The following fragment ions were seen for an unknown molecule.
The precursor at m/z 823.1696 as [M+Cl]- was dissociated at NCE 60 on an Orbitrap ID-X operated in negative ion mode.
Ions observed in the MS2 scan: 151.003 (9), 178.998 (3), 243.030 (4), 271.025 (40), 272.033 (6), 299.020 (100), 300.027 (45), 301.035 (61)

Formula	C33H40O22
Class	Flavonoids
Smiles	C1(O)C(CO)OC(OCC2OC(Oc3cc(O)c4c(=O)c(OC5OC(CO)C(O)C(O)C5O)c(-c5ccc(O)c(O)c5)oc4c3)C(O)C(O)C2O)C(O)C1O
Name	Quercetin 3-O-beta-D-glucose-7-O-beta-D-gentiobioside
